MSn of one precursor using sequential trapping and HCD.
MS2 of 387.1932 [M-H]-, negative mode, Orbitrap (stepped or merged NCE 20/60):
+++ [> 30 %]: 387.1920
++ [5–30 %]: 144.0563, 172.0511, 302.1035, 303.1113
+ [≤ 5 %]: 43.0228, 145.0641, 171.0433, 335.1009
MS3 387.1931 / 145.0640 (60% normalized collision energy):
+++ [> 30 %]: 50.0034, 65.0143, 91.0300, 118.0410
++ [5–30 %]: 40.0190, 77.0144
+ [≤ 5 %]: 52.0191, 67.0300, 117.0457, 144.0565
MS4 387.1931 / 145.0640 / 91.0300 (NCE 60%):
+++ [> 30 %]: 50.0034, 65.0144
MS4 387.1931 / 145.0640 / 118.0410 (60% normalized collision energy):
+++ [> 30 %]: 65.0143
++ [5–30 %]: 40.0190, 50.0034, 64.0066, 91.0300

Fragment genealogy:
C22H23N6O-, minus C14H16N3O gives C8H7N3-, minus C2H3 gives C6H4N3-
- Give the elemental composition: C22H24N6O
- Chemical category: Benzimidazoles
- Structure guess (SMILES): n1c(CN2CCCC2C)[nH]c2cc(NC(=O)c3ccc4c(cnn4C)c3)ccc12
